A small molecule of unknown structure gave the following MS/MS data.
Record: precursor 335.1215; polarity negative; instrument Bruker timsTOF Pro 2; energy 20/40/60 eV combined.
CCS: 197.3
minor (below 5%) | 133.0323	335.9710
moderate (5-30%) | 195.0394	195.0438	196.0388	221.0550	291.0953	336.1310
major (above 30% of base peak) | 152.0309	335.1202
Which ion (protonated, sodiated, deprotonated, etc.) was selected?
[M-H]-
What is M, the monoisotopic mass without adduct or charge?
336.1285
Deduce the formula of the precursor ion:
C17H17F2N2O3-
Exercise: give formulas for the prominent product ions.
291.0953 C15H13F2N2O2-, 221.0550 C11H7F2N2O-, 152.0309 C8H4F2N-
The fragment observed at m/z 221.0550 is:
C11H7F2N2O-
What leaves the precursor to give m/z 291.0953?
C2H4O
Formula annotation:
C17H18F2N2O3
Degrees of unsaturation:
9
Functional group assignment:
amide; alcohol; benzene ring; indole; aryl fluoride
Give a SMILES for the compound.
O=C(NC1CC(O)C12CCOCC2)c1cc2c(F)c(F)ccc2[nH]1
